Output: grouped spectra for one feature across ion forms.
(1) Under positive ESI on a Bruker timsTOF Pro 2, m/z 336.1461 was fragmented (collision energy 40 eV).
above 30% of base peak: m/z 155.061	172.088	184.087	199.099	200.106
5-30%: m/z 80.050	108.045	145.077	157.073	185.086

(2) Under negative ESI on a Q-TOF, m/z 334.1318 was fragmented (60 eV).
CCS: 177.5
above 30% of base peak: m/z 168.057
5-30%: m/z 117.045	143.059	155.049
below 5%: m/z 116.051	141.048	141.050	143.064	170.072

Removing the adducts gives 335.1388 from 336.1461 as [M+H]+, 335.1391 from 334.1318 as [M-H]-.
1. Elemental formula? C18H17N5O2
2. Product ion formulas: from the [M+H]+ precursor, 199.099 C11H11N4+, 184.087 C11H10N3+, 172.088 C10H10N3+, 155.061 C10H7N2+, 108.045 C6H6NO+
3. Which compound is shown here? 3-[5-(4-cyclopropyl-1,3-oxazole-5-carbonyl)-3H,4H,5H,6H,7H-imidazo[4,5-c]pyridin-4-yl]pyridine
4. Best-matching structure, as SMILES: O=C(c1ocnc1C1CC1)N1CCc2nc[nH]c2C1c1cccnc1
